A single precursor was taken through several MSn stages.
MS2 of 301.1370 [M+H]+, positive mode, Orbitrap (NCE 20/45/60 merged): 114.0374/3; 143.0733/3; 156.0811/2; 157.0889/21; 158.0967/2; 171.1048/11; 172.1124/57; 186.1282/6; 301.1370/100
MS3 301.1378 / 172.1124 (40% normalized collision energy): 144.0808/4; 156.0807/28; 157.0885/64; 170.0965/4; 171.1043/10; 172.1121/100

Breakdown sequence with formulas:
C17H21N2OS+, minus C5H7NOS gives C12H14N+
FORMULA	C17H20N2OS
SMILES	CCc1ccc2nc(C)cc(C(=O)N3CCSCC3)c2c1
NAME	6-ETHYL-2-METHYL-4-(THIOMORPHOLINE-4-CARBONYL)QUINOLINE
